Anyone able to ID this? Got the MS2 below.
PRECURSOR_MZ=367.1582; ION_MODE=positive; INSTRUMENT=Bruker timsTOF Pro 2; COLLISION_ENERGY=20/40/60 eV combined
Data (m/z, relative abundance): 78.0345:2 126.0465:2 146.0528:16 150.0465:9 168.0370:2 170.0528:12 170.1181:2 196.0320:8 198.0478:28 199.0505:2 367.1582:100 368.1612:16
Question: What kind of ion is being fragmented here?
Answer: [M+H]+
Question: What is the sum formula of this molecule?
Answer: C17H20F2N4O3
Question: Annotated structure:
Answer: CC1CN(C(=O)c2ccc3nnc(C(F)F)n3c2)CC2(CCOCC2)O1
